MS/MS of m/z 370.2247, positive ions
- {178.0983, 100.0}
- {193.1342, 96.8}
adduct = [M+H]+
neutral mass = 369.2165
formula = C20H27N5O2
precursor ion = C20H28N5O2+
fragments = 193.1342 C11H17N2O+; 178.0983 C9H12N3O+
smiles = COc1ccccc1N1CCN(C(=O)Nc2cnc(C(C)(C)C)nc2)CC1
name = N-(2-tert-butylpyrimidin-5-yl)-4-(2-methoxyphenyl)piperazine-1-carboxamide
instrument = Bruker timsTOF Pro 2
collision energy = 20 eV
ccs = 205.4
